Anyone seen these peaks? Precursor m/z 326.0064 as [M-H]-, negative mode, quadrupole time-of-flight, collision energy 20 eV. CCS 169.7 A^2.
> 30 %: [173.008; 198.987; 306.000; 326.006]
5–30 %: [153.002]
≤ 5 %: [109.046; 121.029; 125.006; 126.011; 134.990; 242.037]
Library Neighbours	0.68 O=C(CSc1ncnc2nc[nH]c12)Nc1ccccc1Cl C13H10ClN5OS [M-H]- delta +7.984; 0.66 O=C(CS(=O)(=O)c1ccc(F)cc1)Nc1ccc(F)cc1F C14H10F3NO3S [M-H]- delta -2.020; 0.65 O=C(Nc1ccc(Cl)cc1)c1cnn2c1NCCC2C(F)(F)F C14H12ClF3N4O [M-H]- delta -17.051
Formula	C14H11ClFNO3S
Precursor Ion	C14H10ClFNO3S-
Neutral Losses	FH (hydrogen fluoride) to 306.000
Groups	amide; sulfone; benzene ring; aryl fluoride; aryl chloride
Smiles	O=C(CS(=O)(=O)c1ccccc1F)Nc1cccc(Cl)c1
